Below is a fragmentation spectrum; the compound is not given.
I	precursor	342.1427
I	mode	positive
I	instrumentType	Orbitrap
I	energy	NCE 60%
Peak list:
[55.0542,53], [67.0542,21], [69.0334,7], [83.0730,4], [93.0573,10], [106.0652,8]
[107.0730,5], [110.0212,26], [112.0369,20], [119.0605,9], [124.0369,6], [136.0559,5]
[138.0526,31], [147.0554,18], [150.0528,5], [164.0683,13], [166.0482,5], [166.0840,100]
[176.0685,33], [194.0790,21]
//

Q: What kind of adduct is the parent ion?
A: [M+H]+
Q: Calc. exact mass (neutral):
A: 341.1351
Q: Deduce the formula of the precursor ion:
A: C16H19F3N3O2+
Q: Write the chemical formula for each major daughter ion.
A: 176.0685 C8H9F3N+; 166.0840 C7H11F3N+; 138.0526 C5H7F3N+; 110.0212 C3H3F3N+; 55.0542 C4H7+
Q: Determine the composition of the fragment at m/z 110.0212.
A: C3H3F3N+
Q: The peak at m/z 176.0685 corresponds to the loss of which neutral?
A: C8H10N2O2
Q: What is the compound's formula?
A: C16H18F3N3O2
Q: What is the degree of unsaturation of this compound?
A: 8
Q: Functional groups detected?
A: amide; lactam; tertiary amine; benzene ring; piperidine; trifluoromethyl
Q: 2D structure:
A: O=C1CN(C(=O)C2CCN(CC(F)(F)F)CC2)c2ccccc2N1
